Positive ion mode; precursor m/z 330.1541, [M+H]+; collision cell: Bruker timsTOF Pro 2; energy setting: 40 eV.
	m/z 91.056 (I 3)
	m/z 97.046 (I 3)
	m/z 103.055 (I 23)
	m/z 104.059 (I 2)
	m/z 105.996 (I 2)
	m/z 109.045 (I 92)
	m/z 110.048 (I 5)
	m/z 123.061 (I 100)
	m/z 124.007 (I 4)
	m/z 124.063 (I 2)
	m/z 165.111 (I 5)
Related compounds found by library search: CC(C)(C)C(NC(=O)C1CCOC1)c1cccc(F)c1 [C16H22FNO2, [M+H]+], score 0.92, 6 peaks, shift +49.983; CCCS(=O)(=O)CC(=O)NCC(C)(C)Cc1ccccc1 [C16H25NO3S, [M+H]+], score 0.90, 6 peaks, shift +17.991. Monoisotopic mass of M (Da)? 329.1461. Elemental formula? C16H24FNO3S. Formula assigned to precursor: C16H25FNO3S+. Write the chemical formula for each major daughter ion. 124.007 C2H6NO3S+; 109.045 C7H6F+. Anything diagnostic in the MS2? 109.045 = fluorobenzyl. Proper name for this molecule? N-[1-(3-fluorophenyl)-2,2-dimethylpropyl]-2-(propane-2-sulfonyl)acetamide. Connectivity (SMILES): CC(C)S(=O)(=O)CC(=O)NC(c1cccc(F)c1)C(C)(C)C.
